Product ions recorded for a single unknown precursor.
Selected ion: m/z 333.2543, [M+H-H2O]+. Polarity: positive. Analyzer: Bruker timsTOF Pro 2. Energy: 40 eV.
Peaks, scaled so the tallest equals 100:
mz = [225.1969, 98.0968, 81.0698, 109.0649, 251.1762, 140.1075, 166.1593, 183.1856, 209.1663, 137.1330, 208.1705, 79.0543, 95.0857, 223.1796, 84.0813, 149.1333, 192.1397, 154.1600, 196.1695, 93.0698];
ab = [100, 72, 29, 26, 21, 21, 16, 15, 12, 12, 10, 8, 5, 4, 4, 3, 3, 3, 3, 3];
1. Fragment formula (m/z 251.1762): C14H23N2O2+
2. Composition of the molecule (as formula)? C20H34N2O3
3. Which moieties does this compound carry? amide, alcohol, piperidine
4. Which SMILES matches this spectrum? CC(=O)N1CCCCCC1C1CCN(C(=O)CC2(O)CCCC2)CC1
